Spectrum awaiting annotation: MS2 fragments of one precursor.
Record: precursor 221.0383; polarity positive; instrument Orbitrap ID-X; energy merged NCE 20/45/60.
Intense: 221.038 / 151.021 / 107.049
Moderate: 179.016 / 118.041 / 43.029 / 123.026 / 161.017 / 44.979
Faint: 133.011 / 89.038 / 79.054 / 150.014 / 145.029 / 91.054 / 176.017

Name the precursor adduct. [M+H]+
Provide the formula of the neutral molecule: C10H8N2O2S
Structure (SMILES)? NC1=NC(=O)C(=Cc2ccc(O)cc2)S1
